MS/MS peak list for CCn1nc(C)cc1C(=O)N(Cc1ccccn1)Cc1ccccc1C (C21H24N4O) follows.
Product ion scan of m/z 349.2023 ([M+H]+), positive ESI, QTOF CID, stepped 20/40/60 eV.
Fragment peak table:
Major (above 30% of base peak) at m/z 105.0705 [C8H9+].
Moderate (5-30%) at m/z 77.0387 [C6H5+], 79.0544 [C6H7+], 103.0547 [C8H7+], 109.0402 [C5H5N2O+], 212.0947 [C13H12N2O+], 215.1548, 241.1344 [C15H17N2O+], 349.2032 [C21H25N4O+].
Minor (below 5%) at m/z 137.0716 [C7H9N2O+].
CCS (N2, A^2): 181.6
